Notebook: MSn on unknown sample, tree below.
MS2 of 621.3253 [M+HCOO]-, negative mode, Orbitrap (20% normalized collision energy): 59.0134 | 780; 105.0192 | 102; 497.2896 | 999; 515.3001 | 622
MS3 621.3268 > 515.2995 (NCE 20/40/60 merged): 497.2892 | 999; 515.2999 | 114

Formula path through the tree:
C33H49O11- -(C3H6O4)-> C30H43O7-
What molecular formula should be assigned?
C32H48O9
Class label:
Steroid lactones
Structural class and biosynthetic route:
Terpenoids; Steroids; Cardenolides
Structure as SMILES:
C12(C)CCC(OC3CC(OC)C(O)C(C)O3)CC1CCC1C2CCC2(C)C(C3=CC(=O)OC3)C(OC(C)=O)CC12O
Chemical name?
Oleandrin
Natural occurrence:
Nerium oleander, Plumeria obtusa
